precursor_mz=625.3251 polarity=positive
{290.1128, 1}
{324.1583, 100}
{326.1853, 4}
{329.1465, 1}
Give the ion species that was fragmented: [2M+Na]+
What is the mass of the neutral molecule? 301.1678
What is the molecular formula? C18H23NO3
Q: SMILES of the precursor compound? C1CC(NC(=O)CC(C=C)c2ccccc2)CCC1C(=O)O
Instrument: Bruker timsTOF Pro 2
Energy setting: 40 eV
Collision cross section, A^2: 242.3
